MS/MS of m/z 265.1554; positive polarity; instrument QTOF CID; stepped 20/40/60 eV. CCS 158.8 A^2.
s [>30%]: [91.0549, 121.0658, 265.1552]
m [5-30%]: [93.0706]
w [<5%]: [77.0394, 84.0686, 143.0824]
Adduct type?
[M+H]+
Formula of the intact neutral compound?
C14H20N2O3
Deduced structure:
COc1ccccc1CN1CCN(CC(=O)O)CC1
